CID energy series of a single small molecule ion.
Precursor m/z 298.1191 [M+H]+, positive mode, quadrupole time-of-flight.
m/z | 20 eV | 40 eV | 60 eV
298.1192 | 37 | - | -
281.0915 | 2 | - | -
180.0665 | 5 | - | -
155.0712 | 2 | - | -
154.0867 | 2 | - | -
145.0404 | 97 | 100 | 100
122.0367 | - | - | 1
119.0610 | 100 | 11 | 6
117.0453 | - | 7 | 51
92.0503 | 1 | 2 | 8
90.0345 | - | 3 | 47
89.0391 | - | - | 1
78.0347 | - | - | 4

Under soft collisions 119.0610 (C7H7N2+) leads; under hard collisions 145.0404 (C8H5N2O+) leads.
Q: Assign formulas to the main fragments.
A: 145.0404 C8H5N2O+, 119.0610 C7H7N2+, 117.0453 C7H5N2+, 90.0345 C6H4N+
Q: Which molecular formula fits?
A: C16H15N3O3
Q: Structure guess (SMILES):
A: c1(OC)cc(NC(=O)c2cnn3ccccc23)cc(OC)c1
